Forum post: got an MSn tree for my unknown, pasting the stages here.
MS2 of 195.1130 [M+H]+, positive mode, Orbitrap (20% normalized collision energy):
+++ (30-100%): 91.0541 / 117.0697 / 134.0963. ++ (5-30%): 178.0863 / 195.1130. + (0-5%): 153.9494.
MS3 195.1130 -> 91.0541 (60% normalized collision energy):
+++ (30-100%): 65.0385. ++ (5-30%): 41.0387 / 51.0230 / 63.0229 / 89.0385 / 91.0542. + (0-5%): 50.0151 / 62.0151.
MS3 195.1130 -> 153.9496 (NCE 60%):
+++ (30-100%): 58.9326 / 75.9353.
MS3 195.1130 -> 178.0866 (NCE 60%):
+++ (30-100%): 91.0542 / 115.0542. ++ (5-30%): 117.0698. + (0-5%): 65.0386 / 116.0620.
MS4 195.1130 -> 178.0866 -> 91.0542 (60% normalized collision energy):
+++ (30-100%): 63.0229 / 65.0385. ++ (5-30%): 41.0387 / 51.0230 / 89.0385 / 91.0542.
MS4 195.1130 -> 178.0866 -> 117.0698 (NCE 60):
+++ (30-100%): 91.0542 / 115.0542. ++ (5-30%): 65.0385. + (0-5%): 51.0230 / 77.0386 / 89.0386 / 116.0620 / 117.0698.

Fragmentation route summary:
C10H15N2O2+ -(C3H8N2O2)-> C7H7+
C10H15N2O2+ -(H3N)-> C10H12NO2+ -(C3H5NO2)-> C7H7+
C10H15N2O2+ -(H3N)-> C10H12NO2+ -(CH3NO2)-> C9H9+
1. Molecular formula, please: C10H14N2O2
2. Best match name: Solriamfetol
3. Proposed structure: NC(=O)OCC(N)Cc1ccccc1
